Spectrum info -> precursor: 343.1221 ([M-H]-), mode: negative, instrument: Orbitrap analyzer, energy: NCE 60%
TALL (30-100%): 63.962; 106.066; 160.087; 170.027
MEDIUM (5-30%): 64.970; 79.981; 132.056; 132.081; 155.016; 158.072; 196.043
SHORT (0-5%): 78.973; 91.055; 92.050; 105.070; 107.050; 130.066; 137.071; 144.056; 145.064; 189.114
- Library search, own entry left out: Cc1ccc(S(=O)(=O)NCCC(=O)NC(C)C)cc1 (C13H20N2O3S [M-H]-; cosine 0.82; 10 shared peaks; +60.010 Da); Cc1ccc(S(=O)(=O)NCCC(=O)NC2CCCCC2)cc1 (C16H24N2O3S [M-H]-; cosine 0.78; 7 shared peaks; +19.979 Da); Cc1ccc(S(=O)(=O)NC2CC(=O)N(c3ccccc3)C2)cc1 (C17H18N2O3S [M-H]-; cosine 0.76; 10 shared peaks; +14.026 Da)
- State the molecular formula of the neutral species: C17H20N4O2S
- Precursor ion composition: C17H19N4O2S-
- Annotated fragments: 196.043 C9H10NO2S-; 170.027 C7H8NO2S-; 160.087 C9H10N3-; 155.016 C7H7O2S-; 63.962 O2S-
- Please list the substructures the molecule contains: sulfonamide, benzene ring, pyrazole, pyrimidine
- Top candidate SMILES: N(CCCc1cnc2cc(C)nn2c1)S(=O)(=O)c1cccc(C)c1
